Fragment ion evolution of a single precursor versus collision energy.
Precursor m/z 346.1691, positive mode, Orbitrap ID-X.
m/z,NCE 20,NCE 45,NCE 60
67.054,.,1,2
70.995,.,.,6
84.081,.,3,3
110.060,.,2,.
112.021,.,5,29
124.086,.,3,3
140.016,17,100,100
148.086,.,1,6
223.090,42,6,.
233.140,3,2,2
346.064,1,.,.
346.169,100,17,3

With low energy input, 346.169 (C17H24N5OS+) is the prominent product ion; with high energy input, 140.016 (C6H6NOS+) is.
Q: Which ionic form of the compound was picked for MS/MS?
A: [M+H]+
Q: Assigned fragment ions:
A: 223.090 C11H15N2OS+, 140.016 C6H6NOS+, 112.021 C5H6NS+
Q: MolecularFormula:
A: C17H23N5OS
Q: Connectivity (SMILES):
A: Cc1cnc(N(C)C2CCCN(C(=O)c3sc(C)nc3C)C2)nc1
